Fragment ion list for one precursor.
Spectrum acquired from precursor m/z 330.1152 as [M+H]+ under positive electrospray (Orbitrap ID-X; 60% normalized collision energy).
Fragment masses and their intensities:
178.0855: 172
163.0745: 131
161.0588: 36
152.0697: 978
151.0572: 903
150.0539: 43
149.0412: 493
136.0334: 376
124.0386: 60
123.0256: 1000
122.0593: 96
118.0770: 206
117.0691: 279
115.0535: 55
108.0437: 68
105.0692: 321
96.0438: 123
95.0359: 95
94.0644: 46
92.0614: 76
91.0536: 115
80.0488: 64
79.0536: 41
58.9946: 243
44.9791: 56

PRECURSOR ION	C18H20NO3S+
FORMULA	C18H19NO3S
SMILES	Cc1ccc(SC(C)C(=O)Nc2ccc3c(c2)OCCO3)cc1
NAME	N-(2,3-dihydro-1,4-benzodioxin-6-yl)-2-[(4-methylphenyl)sulfanyl]propanamide
